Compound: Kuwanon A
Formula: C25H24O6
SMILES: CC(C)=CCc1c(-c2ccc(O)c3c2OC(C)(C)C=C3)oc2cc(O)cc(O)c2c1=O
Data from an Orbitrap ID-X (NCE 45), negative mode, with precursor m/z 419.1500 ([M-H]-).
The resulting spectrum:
moderate (5-30%) at m/z 125.0237, 151.0029 [C7H3O4-], 175.0756 [C11H11O2-], 187.0756 [C12H11O2-], 243.0654 [C14H11O4-], 335.0553 [C19H11O6-], 350.0787 [C20H14O6-].
major (30-100%) at m/z 231.0653 [C13H11O4-].
